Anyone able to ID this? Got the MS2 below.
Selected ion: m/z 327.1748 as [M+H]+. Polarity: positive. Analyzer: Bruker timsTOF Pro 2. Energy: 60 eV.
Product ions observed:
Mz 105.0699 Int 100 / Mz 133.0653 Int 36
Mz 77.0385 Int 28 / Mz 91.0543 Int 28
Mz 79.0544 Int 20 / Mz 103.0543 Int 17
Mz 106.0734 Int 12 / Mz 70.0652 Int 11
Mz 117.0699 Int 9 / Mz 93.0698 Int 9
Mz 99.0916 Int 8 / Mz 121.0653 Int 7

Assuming [M+H]+, subtracting the adduct gives 327.1748 - 1.0073 = 326.1675 Da for the neutral.
Of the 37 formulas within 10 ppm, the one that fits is C16H26N2O3S (+3.4 ppm, RDBE 5).
Key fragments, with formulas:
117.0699 C9H9+, loss of C7H18N2O3S
105.0699 C8H9+, loss of C8H18N2O3S
103.0543 C8H7+, loss of C8H20N2O3S
93.0698 C7H9+, loss of C9H18N2O3S
91.0543 C7H7+, loss of C9H20N2O3S; benzyl/tropylium
77.0385 C6H5+, loss of C10H22N2O3S; phenyl
70.0652 C4H8N+, loss of C12H19NO3S
Pretty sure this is COc1cc(C)c(C(C)C)cc1S(=O)(=O)N1CCN(C)CC1 - formula checks out as C16H26N2O3S.
